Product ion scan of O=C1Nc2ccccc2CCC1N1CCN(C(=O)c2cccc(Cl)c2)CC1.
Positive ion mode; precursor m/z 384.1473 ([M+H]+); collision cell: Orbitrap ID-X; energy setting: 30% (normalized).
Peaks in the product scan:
# major (> 30 %)
132.0805
# moderate (5–30 %)
106.0649 / 138.9943 / 182.0364 / 225.0789 / 228.1501 / 384.1466
